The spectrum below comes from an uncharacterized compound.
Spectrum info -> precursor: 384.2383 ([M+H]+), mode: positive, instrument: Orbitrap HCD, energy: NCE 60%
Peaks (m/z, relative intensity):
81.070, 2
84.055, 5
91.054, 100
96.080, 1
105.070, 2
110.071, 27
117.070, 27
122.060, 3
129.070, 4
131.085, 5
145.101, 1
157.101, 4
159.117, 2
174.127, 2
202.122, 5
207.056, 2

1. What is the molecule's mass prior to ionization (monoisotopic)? 383.2321
2. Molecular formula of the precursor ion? C21H30N5O2+
3. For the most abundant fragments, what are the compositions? 117.070 C9H9+, 110.071 C5H8N3+, 91.054 C7H7+
4. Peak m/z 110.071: C5H8N3+
5. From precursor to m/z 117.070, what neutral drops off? C12H21N5O2
6. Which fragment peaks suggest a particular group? 91.054 = benzyl/tropylium
7. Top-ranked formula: C21H29N5O2
8. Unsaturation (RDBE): 10
9. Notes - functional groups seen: methoxy; urea; benzene ring; piperidine; pyrrolidine
10. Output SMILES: N1(C(=O)N2CC(OC)CC2c2nncn2C)CCC(Cc2ccccc2)CC1
